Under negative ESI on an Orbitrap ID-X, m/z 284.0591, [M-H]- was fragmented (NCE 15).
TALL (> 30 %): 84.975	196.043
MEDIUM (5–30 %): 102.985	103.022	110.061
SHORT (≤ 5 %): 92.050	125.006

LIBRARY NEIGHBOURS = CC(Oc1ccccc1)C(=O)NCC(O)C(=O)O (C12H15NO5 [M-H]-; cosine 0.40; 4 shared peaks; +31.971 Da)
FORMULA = C12H15NO5S
FRAGMENTS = 196.043 C9H10NO2S-, 110.061 C6H8NO-, 103.022 C4H7OS-, 102.985 C3H3O2S-, 84.975 C3HOS-
CLASS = Organic acids and derivatives > Carboxylic acids and derivatives > Amino acids, peptides, and analogues
SMILES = CC(O)C1C(=O)N2C(C(=O)O)=C(C3CCCO3)SC12
NAME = faropenem
